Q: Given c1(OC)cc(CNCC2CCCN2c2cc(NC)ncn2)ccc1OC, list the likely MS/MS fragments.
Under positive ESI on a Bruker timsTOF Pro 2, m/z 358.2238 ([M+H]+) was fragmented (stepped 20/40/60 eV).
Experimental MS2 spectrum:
90.0467  22 [C7H6+],
91.0545  30 [C7H7+],
106.0415  21 [C5H4N3+],
107.0496  138 [C7H7O+],
135.0445  41 [C8H7O2+],
136.0516  22,
151.0759  1000 [C9H11O2+],
191.1297  173 [C10H15N4+],
358.2244  216 [C19H28N5O2+]
Ion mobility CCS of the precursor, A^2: 187.2
